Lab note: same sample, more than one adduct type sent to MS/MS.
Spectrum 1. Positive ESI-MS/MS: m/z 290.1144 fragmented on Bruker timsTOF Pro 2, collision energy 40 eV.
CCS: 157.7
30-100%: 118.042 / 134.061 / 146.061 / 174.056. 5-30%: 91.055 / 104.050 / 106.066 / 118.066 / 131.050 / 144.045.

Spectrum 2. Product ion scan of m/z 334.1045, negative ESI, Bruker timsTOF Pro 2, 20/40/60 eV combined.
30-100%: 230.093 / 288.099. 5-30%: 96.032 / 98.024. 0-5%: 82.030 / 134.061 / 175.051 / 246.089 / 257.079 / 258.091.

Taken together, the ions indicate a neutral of 289.1071 from 290.1144 as [M+H]+; 289.1063 from 334.1045 as [M+HCOO]-.
Elemental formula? C14H15N3O4
Key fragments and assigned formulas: from the [M+H]+ precursor, 174.056 C10H8NO2+, 146.061 C9H8NO+, 144.045 C9H6NO+, 134.061 C8H8NO+, 106.066 C7H8N+
Annotated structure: Cc1cc(OCC(=O)NCc2cccc(C(N)=O)c2)no1
